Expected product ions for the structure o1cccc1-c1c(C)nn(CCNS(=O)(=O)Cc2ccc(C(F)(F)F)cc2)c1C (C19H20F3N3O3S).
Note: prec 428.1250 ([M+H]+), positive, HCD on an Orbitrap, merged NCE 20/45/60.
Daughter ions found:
MZ=159.0416|INT=1.00,
MZ=428.1250|INT=0.61,
MZ=175.0867|INT=0.24,
MZ=162.0788|INT=0.21,
MZ=176.0946|INT=0.10,
MZ=163.0866|INT=0.08,
MZ=109.0447|INT=0.08,
MZ=321.1208|INT=0.05,
MZ=202.0841|INT=0.05,
MZ=133.0760|INT=0.03,
MZ=205.1203|INT=0.02
